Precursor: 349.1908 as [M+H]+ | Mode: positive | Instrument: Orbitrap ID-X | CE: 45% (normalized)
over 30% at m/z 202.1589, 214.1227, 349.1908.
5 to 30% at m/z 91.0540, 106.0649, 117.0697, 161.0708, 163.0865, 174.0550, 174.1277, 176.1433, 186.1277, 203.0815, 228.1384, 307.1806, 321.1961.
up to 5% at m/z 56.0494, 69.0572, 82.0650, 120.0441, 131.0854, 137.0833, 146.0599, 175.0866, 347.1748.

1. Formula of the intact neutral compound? C22H24N2O2
2. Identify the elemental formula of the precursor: C22H25N2O2+
3. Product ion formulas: 307.1806 C20H23N2O+, 214.1227 C14H16NO+, 202.1589 C14H20N+
4. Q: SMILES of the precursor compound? O=C1CC(N2CCC(Cc3ccccc3)CC2)C(=O)N1c1ccccc1
